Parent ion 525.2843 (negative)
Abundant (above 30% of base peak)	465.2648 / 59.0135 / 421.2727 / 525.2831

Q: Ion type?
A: [M-H]-
Q: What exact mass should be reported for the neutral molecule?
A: 526.2931
Q: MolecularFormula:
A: C31H42O7
Q: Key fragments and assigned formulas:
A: 421.2727 C28H37O3-, 59.0135 C2H3O2-
Q: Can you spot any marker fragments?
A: 59.0135 = acetate or sugar cross-ring ion
Q: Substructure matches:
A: carboxylic acid, ester, ketone, alcohol, steroid-type tetracycle, prenyl
Q: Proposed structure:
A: CC(=O)OC1CC2(C)C(CCC3C4(C)C=CC(=O)C(C)C4C(O)C(=O)C32C)C1=C(CCC=C(C)C)C(=O)O
Q: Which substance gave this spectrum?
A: Helvolinic acid
Q: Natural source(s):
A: Chaetomidium setosum, Cephalosporium caerulens
Q: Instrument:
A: Orbitrap ID-X
Q: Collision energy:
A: 20% (normalized)
